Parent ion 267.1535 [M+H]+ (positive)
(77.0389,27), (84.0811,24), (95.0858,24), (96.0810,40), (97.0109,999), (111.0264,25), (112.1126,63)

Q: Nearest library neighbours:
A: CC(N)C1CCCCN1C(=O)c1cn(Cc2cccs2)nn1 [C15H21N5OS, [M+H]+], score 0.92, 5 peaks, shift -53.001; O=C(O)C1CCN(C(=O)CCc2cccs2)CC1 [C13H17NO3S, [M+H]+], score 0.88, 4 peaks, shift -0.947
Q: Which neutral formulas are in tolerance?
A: C13H27ClOS (-3.3 ppm), C14H22N2OS (+3.5 ppm), C12H24FO3P (+5.7 ppm), C7H19FN8S (+9.3 ppm); 15 CHNOPSFCl formulas within 10 ppm
Q: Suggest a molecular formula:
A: C14H22N2OS
Q: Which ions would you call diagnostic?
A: 84.0811 = tetrahydropyridinium (piperidine type)
Q: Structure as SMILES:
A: CC1CCCN(C(=O)CCc2cccs2)C1CN
Q: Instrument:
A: Bruker timsTOF Pro 2
Q: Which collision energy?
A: 60 eV
Q: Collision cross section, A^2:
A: 160.0
